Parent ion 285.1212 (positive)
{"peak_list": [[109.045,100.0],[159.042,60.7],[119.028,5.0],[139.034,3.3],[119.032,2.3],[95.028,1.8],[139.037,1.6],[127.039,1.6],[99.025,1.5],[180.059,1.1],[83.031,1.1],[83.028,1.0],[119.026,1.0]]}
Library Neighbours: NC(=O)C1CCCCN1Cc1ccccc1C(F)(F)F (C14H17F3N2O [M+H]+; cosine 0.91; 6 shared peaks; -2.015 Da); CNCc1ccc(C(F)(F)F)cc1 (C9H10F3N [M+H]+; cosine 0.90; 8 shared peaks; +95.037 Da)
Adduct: [M+H-NH3]+
Neutral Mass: 301.1402
Formula: C14H18F3N3O
Fragments: 159.042 C8H6F3+, 139.034 C8H5F2+, 119.028 C8H4F+, 109.045 C7H6F+
Smiles: NC(=O)N1CCC(NCc2ccccc2C(F)(F)F)CC1
Instrument: Bruker timsTOF Pro 2
Collision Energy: 60 eV
Ccs: 154.6
